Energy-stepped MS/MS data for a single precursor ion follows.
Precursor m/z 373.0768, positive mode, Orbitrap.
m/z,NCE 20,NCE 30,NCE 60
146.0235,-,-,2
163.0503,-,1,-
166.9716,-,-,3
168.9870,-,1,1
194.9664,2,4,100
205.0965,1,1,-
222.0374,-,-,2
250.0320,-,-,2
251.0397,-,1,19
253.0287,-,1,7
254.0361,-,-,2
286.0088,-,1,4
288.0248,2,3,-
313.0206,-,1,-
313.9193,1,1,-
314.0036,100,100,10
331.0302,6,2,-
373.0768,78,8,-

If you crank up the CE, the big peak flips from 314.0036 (C16H9ClNO2S+) to 194.9664 (C9H4ClOS+).
So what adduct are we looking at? [M+H]+. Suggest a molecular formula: C19H17ClN2O2S. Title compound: 3-chloro-N-{3-[(isopropylamino)carbonyl]phenyl}-1-benzothiophene-2-carboxamide. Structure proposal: CC(C)NC(=O)c1cccc(NC(=O)c2sc3ccccc3c2Cl)c1.
